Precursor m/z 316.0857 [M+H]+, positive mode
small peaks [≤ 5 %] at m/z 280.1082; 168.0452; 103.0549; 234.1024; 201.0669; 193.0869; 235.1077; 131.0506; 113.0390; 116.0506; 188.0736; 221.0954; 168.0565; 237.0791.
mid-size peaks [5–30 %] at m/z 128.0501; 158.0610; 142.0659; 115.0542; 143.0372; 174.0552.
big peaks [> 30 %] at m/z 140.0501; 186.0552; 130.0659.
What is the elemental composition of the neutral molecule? C16H14ClN3O2. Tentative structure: C(c1cc(C(=O)O)c2ccccc2n1)n1nc(C)c(Cl)c1C. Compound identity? 2-[(4-chloro-3,5-dimethyl-1H-pyrazol-1-yl)methyl]quinoline-4-carboxylic acid. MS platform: Bruker timsTOF Pro 2. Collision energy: 40 eV. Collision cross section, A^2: 172.4.
